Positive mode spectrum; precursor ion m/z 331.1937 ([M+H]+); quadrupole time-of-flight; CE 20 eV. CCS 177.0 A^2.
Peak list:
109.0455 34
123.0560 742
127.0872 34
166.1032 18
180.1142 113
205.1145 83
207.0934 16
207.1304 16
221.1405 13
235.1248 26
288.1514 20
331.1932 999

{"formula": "C18H23FN4O", "smiles": "Cc1c(C(=O)N2CCCN(Cc3ccc(F)cc3)CC2)cnn1C"}
